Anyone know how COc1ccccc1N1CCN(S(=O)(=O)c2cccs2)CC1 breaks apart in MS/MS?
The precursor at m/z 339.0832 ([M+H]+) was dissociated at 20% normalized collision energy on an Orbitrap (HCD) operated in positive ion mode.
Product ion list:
intense [30-100%]	339.083 / 192.126
moderate [5-30%]	150.091
faint [0-5%]	191.118
